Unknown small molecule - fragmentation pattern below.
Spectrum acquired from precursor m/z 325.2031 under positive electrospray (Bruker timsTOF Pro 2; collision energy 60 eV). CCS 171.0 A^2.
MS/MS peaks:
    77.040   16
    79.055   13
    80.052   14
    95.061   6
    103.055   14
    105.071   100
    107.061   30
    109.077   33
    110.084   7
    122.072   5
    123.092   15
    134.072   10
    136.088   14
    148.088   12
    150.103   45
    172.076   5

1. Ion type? [M+H]+
2. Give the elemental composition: C19H24N4O
3. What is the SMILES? Cc1cnc(C)c(N2CCN(C(=O)Cc3ccccc3C)CC2)n1
